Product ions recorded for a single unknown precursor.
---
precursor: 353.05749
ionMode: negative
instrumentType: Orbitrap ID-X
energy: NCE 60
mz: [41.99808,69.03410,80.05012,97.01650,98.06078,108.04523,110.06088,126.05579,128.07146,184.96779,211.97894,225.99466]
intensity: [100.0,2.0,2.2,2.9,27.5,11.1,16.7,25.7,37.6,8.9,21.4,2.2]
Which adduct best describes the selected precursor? [M-H]-. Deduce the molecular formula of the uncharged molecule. C15H16Cl2N4O2. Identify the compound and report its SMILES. NC(=O)C1(CNc2cnc3cc(Cl)c(Cl)cc3n2)CCOCC1.
